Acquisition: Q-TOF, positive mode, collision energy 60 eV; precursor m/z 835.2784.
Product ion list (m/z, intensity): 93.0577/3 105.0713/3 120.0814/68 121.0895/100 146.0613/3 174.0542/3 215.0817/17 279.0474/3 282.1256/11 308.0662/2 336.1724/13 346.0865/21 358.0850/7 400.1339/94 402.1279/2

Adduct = [2M+H]+
Formula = C20H23N3O5S
Fragments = 215.0817 C12H11N2O2+, 121.0895 C8H11N+, 120.0814 C8H10N+
Smiles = Cc1nc(C)c(C(=O)Nc2cccc(S(=O)(=O)N3CC4CC5CC4C3C5O)c2)o1
